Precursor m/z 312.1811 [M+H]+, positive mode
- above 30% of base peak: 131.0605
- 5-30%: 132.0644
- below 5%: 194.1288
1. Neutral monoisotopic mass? 311.1746
2. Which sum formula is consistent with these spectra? C17H21N5O
3. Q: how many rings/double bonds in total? 10
4. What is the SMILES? N(Cc1cnn2ccccc12)C1CCOC1c1nccn1CC
5. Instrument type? Bruker timsTOF Pro 2
6. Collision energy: 20 eV
7. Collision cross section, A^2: 171.2
